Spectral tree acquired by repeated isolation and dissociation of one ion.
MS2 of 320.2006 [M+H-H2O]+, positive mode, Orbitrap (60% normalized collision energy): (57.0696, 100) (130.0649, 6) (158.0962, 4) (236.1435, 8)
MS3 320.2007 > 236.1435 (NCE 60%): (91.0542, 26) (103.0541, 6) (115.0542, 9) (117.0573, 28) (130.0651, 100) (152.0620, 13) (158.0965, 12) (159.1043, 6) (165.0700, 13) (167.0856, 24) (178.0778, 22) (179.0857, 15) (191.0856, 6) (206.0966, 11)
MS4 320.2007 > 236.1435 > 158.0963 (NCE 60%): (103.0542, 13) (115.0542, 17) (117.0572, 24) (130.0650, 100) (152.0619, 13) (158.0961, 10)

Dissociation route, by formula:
C22H26NO+ -(C5H8O)-> C17H18N+ -(C6H6)-> C11H12N+
{"formula": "C22H27NO2", "smiles": "N1(C(=O)C(C)(C)C)CCCC1C(O)(c1ccccc1)c1ccccc1"}
